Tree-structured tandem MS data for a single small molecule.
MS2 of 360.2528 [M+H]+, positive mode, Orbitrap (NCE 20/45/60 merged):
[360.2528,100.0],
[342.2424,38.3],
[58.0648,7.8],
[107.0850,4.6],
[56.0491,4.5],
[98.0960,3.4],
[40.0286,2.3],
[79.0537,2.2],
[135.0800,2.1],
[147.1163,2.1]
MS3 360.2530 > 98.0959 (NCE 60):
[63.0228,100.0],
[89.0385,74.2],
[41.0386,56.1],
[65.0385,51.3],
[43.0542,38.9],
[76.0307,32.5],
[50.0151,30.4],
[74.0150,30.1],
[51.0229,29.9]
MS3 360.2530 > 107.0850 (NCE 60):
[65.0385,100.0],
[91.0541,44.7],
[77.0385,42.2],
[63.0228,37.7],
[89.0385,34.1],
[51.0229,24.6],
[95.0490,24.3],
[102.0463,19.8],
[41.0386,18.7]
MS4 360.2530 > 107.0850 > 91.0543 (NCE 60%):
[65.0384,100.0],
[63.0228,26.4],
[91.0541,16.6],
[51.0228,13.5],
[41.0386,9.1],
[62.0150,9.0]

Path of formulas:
C22H34NO3+ -(C16H22O3)-> C6H12N+
C22H34NO3+ -(C14H23NO3)-> C8H11+ -(CH4)-> C7H7+
{"formula": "C22H33NO3", "name": "12-epi-Napelline", "smiles": "C=C1C2CC3(C1O)C1CC4C5(C)CCC(O)C4(C1N(CC)C5)C3CC2O"}
